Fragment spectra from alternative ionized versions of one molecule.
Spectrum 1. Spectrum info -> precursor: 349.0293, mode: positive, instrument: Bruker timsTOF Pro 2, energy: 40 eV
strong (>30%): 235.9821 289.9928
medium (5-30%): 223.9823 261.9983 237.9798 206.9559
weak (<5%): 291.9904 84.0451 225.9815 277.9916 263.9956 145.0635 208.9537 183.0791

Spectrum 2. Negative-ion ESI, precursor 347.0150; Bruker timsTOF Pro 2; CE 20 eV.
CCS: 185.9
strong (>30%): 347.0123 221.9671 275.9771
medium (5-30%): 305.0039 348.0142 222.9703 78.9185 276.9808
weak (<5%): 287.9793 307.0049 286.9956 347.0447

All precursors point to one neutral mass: 348.0220 from 349.0293 as [M+H]+, 348.0223 from 347.0150 as [M-H]-.
Formula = C14H13BrN4O2
Fragments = from the [M+H]+ precursor, 289.9928 C12H9BrN3O+, 261.9983 C11H9BrN3+, 235.9821 C9H7BrN3+, 223.9823 C8H7BrN3+, 206.9559 C8H4BrN2+
Smiles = CC(=O)N1CC(C(=O)Nc2ccc3cc(Br)cnc3n2)C1
